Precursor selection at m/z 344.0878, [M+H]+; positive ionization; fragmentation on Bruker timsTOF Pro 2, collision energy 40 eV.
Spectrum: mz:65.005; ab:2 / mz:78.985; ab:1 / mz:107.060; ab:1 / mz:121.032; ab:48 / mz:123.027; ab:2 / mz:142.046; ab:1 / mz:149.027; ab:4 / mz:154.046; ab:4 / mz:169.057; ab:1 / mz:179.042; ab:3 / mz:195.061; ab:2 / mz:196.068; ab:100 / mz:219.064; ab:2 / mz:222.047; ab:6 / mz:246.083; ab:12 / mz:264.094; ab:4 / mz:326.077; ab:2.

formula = C14H15F2N3O3S
smiles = CS(=O)(=O)CCCC(=O)Nc1cc(-c2cccc(F)c2F)n[nH]1
